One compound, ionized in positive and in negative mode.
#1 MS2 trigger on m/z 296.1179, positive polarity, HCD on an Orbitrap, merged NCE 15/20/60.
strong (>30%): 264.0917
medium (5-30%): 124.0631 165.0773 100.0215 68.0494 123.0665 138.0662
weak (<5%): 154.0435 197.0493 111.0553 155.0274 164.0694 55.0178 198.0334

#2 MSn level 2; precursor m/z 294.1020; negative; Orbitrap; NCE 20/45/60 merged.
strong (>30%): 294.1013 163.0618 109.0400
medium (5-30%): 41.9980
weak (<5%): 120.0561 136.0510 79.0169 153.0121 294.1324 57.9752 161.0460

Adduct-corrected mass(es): 295.1106 from 296.1179 as [M+H]+; 295.1093 from 294.1020 as [M-H]-.
Q: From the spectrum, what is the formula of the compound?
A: C12H17N5O2S
Q: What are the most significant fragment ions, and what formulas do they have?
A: from the [M+H]+ precursor, 264.0917 C11H14N5OS+; 154.0435 C6H8N3S+; 138.0662 C6H8N3O+; 124.0631 C6H8N2O+; 111.0553 C5H7N2O+
Q: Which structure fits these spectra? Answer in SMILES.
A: COC(C)(C)c1nsc(NCc2nc(C)cc(=O)[nH]2)n1
